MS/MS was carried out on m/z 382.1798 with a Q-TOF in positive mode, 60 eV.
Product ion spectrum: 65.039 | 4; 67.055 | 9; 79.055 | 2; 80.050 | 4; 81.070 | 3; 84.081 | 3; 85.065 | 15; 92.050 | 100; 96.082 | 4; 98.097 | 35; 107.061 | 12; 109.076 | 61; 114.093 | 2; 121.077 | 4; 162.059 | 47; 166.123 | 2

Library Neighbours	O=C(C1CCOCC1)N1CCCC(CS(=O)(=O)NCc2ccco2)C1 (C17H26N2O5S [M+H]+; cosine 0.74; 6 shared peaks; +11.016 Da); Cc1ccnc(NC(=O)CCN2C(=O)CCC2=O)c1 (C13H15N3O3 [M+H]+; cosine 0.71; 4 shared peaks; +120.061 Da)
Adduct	[M+H]+
Formula	C18H27N3O4S
Fragments	162.059 C6H12NO2S+; 109.076 C6H9N2+; 98.097 C6H12N+; 92.050 C6H6N+; 85.065 C5H9O+
Diagnostic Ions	84.081 = tetrahydropyridinium (piperidine type)
Smiles	O=C(C1CCOCC1)N1CCCC(CS(=O)(=O)NCc2ccccn2)C1
